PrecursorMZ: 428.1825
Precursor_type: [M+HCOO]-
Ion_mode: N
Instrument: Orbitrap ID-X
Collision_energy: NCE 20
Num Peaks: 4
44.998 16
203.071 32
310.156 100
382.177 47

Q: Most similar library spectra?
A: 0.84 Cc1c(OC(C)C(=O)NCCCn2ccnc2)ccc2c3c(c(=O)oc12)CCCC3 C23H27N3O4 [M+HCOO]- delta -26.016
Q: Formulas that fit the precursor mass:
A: C13H26F5N3O4 (-0.1 ppm), C21H25N3O4 (-0.5 ppm), C15H26N7O3P (+2.1 ppm), C14H22FN9O3 (+3.5 ppm); 34 CHNOPSFCl formulas within 5 ppm
Q: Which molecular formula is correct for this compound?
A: C21H25N3O4
Q: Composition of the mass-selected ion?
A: C22H26N3O6-
Q: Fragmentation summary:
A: 382.177 C21H24N3O4-; 310.156 C18H20N3O2-; 203.071 C12H11O3-
Q: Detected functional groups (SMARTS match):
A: amide; benzene ring; imidazole
Q: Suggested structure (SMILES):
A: CCCc1cc(=O)oc2cc(OC(C)C(=O)NCCCn3ccnc3)ccc12
